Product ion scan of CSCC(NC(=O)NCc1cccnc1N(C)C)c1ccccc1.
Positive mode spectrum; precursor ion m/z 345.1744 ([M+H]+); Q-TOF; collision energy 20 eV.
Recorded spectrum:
178.098 100 C9H12N3O+
135.092 37 C8H11N2+
123.092 32 C7H11N2+
345.175 15 C18H25N4OS+
151.058 8 C9H11S+
Collision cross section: 183.4
